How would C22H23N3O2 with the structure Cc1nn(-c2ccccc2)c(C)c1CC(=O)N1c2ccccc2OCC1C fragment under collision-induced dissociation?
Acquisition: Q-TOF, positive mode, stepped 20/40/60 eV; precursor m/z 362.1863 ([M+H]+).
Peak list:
130.0660:5[C9H8N+] 143.0724:4[C10H9N+] 144.0815:14[C10H10N+] 168.0816:3[C12H10N+] 170.0895:3 171.0927:2[C11H11N2+] 185.1085:65[C12H13N2+] 213.1031:4[C13H13N2O+] 362.1880:100[C22H24N3O2+]
